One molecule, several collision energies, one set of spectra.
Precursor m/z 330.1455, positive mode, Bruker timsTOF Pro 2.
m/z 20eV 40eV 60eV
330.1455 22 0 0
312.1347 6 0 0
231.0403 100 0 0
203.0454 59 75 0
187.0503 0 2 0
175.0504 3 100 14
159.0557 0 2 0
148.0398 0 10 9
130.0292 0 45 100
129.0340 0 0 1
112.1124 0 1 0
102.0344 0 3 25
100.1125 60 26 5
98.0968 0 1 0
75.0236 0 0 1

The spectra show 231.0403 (C11H7N2O4+) as the strongest signal at low energy, with 130.0292 (C8H4NO+) taking its place at high energy.
ADDUCT	[M+H]+
FRAGMENTS	231.0403 C11H7N2O4+, 203.0454 C10H7N2O3+, 175.0504 C9H7N2O2+, 130.0292 C8H4NO+, 100.1125 C6H14N+
FORMULA	C17H19N3O4
NAME	3-[2-(azepan-1-yl)-2-oxoethyl]-4-oxo-3,4-dihydrophthalazine-1-carboxylic acid
SMILES	O=C(O)c1nn(CC(=O)N2CCCCCC2)c(=O)c2ccccc12
